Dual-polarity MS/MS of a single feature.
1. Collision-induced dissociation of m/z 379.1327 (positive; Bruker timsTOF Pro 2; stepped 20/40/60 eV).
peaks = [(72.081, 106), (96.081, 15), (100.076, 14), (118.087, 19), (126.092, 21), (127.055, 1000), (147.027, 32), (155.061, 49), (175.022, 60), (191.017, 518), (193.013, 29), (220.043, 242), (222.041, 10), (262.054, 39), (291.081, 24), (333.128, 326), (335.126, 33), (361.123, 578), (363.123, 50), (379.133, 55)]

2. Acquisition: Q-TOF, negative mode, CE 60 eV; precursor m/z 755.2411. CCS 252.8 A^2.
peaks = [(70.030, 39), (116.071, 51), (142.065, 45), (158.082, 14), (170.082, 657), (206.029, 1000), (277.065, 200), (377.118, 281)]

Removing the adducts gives 378.1254 from 379.1327 as [M+H]+; 378.1242 from 755.2411 as [2M-H]-.
Question: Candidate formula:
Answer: C18H22N2O5S
Question: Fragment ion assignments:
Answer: from the [M+H]+ precursor, 361.123 C18H21N2O4S+; 333.128 C17H21N2O3S+; 220.043 C11H10NO2S+; 191.017 C10H7O2S+; 127.055 C10H7+
Question: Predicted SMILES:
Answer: CC(C)(CNC(=O)CCNS(=O)(=O)c1ccc2ccccc2c1)C(=O)O
